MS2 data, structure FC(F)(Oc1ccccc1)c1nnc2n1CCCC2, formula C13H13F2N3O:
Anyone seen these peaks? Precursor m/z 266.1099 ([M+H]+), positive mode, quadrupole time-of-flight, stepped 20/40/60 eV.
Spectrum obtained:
77.039/19
103.054/2
117.045/2
145.041/5
146.051/2
150.067/7
152.062/3
170.073/3
172.069/23
173.076/12
204.057/3
226.098/6
246.104/7
266.111/100
CCS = 156.8
